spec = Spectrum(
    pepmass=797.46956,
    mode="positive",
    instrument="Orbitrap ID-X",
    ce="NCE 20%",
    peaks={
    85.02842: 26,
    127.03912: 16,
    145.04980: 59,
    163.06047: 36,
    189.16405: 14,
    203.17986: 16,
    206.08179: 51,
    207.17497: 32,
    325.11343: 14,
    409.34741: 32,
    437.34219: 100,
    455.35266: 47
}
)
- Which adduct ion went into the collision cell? [M+H]+
- MolecularFormula: C42H68O14
- Best-matching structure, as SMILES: CC1(C)CCC2(C(=O)O)CCC3(C)C(=CCC4C5(C)CCC(OC6OC(CO)C(O)C(O)C6OC6OC(CO)C(O)C(O)C6O)C(C)(CO)C5CCC43C)C2C1
- Can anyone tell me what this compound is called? (3beta,5xi,9xi)-3-{[2-O-(beta-D-Glucopyranosyl)-beta-D-glucopyranosyl]oxy}-23-hydroxyolean-12-en-28-oic acid
